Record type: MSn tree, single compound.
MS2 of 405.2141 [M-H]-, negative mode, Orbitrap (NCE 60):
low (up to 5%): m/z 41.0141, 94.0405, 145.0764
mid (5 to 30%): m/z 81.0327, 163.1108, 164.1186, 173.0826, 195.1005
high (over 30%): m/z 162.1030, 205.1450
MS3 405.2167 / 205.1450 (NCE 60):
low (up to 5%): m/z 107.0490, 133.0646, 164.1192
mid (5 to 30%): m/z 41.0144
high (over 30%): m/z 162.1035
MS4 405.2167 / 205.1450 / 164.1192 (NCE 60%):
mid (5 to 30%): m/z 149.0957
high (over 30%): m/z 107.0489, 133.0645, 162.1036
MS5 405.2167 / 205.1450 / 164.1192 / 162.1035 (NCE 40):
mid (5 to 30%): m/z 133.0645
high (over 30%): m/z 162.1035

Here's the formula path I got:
C21H25N8O-, minus C10H8N4O gives C11H17N4-, minus C2H3N gives C9H14N3-, minus H2 gives C9H12N3-
MolecularFormula: C21H26N8O
Putative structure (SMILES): CC1c2nnc(C3CCCC3)n2CCN1C(=O)Nc1ccn(Cc2ccncc2)n1
